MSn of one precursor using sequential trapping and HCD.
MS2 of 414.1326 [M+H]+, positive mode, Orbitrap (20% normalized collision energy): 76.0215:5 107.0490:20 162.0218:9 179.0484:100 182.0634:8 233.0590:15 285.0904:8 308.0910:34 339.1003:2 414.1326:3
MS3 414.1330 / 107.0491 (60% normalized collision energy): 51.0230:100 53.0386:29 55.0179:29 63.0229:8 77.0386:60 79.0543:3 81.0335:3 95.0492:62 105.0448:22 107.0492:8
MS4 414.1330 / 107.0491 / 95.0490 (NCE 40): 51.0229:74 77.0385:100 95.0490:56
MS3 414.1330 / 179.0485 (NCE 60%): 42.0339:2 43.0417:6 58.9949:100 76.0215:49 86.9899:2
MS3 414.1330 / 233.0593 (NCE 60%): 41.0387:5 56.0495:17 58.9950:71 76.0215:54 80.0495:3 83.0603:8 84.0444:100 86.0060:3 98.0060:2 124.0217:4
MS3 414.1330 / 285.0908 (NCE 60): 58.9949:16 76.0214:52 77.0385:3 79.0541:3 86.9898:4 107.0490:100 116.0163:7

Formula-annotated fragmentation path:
C17H24N3O7S+, minus C10H17N3O6S gives C7H7O+, minus C gives C6H7O+
C17H24N3O7S+, minus C12H13NO4 gives C5H11N2O3S+
C17H24N3O7S+, minus C9H11NO3 gives C8H13N2O4S+
C17H24N3O7S+, minus C5H7NO3 gives C12H17N2O4S+
Formula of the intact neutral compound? C17H23N3O7S. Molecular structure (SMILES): NC(CCC(=O)NC(CSCc1ccc(O)cc1)C(=O)NCC(=O)O)C(=O)O. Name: S-(4-Hydroxybenzyl)glutathione. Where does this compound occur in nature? Gastrodia elata.
